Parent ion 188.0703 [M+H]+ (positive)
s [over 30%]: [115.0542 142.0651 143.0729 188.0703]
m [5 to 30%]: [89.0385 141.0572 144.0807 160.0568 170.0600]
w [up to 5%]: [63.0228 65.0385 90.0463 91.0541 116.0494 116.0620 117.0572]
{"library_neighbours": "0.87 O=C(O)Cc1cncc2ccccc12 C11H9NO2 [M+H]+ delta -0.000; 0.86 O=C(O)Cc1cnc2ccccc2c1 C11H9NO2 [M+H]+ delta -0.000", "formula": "C11H9NO2", "fragments": "170.0600 C11H8NO+, 144.0807 C10H10N+, 143.0729 C10H9N+, 142.0651 C10H8N+, 141.0572 C10H7N+", "diagnostic_ions": "91.0541 = benzyl/tropylium", "smiles": "C(=O)(O)Cc1ccc2cnccc2c1", "name": "2-(isoquinolin-6-yl)acetic acid", "instrument": "Orbitrap ID-X, MSn scans merged into one pseudo-MS2", "collision_energy": "NCE 20/40/45/60 merged"}
